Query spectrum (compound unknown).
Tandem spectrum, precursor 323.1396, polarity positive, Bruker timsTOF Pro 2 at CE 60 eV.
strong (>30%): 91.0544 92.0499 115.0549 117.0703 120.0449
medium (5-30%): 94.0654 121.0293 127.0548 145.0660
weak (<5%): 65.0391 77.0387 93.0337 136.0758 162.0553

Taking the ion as [M+H]+, the neutral mass is 323.1396 - 1.0073 = 322.1323 Da.
Formula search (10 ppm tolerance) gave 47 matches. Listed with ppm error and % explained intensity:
C12H18N8OS -0.3 ppm, 100%
C16H19FN2O4 -1.7 ppm, 100%
C19H18N2O3 +1.8 ppm, 100%
Coverage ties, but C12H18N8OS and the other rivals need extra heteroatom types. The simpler C19H18N2O3 is right (+1.8 ppm; RDBE 12).
Peak-by-peak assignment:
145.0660 C10H9O+, loss of C9H10N2O2
127.0548 C10H7+, loss of C9H12N2O3
120.0449 C7H6NO+, loss of C12H13NO2
117.0703 C9H9+, loss of C10H10N2O3
115.0549 C9H7+, loss of C10H12N2O3
94.0654 C6H8N+, loss of C13H11NO3
92.0499 C6H6N+, loss of C13H13NO3
91.0544 C7H7+, loss of C12H12N2O3
77.0387 C6H5+, loss of C13H14N2O3; phenyl
Putative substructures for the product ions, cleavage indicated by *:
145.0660 *CCc1cc2ccccc2o1
94.0654 *Nc1ccc(*)cc1
92.0499 *Nc1ccc(*)cc1
77.0387 *c1ccc(*)cc1
Pretty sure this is N-[2-(1-benzofuran-2-yl)ethyl]-4-acetamidobenzamide, C19H18N2O3, SMILES CC(=O)Nc1ccc(C(=O)NCCc2cc3ccccc3o2)cc1.
